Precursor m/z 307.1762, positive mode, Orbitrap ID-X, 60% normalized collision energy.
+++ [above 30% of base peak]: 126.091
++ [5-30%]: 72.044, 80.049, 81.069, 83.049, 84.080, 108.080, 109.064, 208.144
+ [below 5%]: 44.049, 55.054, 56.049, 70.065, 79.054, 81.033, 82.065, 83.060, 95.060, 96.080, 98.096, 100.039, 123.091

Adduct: [M+H]+
Formula: C15H22N4O3
Smiles: CC(=O)NCC(=O)N1CCCC(Cc2nc(C3CC3)no2)C1
